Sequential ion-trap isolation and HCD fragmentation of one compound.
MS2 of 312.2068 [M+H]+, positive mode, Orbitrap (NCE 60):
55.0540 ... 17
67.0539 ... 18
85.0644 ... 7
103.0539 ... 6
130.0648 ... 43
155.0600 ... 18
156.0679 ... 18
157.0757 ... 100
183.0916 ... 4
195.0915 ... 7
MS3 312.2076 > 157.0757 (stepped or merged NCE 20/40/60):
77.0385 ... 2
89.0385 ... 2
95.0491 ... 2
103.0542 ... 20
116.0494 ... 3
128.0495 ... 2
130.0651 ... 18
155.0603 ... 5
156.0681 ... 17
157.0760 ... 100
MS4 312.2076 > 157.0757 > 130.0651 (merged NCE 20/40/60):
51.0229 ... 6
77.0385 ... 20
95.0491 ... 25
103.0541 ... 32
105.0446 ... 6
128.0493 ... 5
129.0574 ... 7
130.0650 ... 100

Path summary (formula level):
C19H26N3O+ -(C9H17NO)-> C10H9N2+ -(CHN)-> C9H8N+
Neutral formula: C19H25N3O. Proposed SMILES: c1ccc(-n2ccnc2)c(CNC2CCOC3(CCCC3)C2)c1.
